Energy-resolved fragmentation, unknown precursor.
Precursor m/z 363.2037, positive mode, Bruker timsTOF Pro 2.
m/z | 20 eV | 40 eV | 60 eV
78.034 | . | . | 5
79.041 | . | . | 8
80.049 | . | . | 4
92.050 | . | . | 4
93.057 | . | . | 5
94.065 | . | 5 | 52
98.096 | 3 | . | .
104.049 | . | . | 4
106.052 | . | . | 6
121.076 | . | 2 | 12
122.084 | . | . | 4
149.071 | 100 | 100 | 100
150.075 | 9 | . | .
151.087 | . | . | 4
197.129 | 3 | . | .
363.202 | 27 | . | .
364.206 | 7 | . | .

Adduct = [M+H]+
Formula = C18H26N4O4
Smiles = CC(=O)N(CC(=O)O)C1CCCN(C(=O)c2ccc(N(C)C)nc2)CC1
